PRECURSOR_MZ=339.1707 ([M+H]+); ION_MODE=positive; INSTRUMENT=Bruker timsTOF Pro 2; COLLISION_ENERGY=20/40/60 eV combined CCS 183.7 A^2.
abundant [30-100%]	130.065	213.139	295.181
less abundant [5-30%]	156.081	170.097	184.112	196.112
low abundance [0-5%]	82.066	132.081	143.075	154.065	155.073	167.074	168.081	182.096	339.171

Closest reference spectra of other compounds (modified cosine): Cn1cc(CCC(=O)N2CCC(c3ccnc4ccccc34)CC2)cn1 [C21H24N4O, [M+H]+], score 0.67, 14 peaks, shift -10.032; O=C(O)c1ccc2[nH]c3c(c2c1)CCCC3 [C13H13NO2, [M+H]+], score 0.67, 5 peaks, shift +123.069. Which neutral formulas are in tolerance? C20H22N2O3 (+1.1 ppm), C15H31ClN2S2 (+5.0 ppm), C10H23ClF4N6 (+7.5 ppm), C12H23FN4O6 (+9.6 ppm); 45 CHNOPSFCl formulas within 10 ppm. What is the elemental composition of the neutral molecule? C20H22N2O3. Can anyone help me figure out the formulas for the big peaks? 295.181 C19H23N2O+, 213.139 C14H17N2+, 196.112 C14H14N+, 170.097 C12H12N+, 130.065 C9H8N+. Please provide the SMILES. O=C(O)C1(C(=O)N2CCC(c3ccnc4ccccc34)CC2)CCC1.
